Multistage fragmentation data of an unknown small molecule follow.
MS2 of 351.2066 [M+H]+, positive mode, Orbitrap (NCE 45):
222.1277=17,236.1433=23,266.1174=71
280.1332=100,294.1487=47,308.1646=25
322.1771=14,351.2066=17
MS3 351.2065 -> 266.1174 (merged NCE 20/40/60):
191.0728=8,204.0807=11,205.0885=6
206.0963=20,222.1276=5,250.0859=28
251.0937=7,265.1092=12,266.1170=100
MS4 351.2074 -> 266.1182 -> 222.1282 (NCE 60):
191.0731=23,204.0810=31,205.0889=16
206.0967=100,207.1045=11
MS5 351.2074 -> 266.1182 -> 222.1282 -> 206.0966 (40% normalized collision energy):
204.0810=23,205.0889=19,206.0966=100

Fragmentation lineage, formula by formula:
C22H27N2O2+ -(C5H11N)-> C17H16NO2+ -(CO2)-> C16H16N+ -(CH4)-> C15H12N+
Formula: C22H26N2O2
Class: Eburnan-type alkaloids
Smiles: CCOC(=O)C1=CC2(CC)CCCN3CCc4c(n1c1ccccc41)C32
Name: vinpocetine
